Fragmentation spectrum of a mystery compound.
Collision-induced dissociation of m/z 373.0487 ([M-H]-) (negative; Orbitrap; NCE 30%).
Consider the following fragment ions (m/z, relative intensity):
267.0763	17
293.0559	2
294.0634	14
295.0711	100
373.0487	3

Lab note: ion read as [M-H]-, so M = 373.0487 + 1.0073 = 374.0560 Da.
A 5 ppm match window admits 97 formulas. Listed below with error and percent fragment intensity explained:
C11H15N6O5PS -0.7 ppm, 98%
C13H18F3O5PS -1.3 ppm, 100%
C14H18ClF3O4S -1.8 ppm, 100%
C17H14N2O6S -3.4 ppm, 100%
Result: C17H14N2O6S (-3.4 ppm, RDBE 12). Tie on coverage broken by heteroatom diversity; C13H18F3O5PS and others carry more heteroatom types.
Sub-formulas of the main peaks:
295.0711 C16H11N2O4-, loss of CH2O2S
294.0634 C16H10N2O4-, loss of CH3O2S
267.0763 C15H11N2O3-, loss of C2H2O3S
Substructures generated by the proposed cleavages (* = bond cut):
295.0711 *Nc1cc2occ(NC=O)c(=O)c2cc1Oc1ccccc1
294.0634 *Nc1cc2occ(NC=O)c(=O)c2cc1Oc1ccccc1
267.0763 *Nc1cc2occ(N*)c(=O)c2cc1Oc1ccccc1
Ontology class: Organoheterocyclic compounds > Benzopyrans > 1-benzopyrans
Taken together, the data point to Iguratimod (C17H14N2O6S; CS(=O)(=O)Nc1cc2occ(NC=O)c(=O)c2cc1Oc1ccccc1).
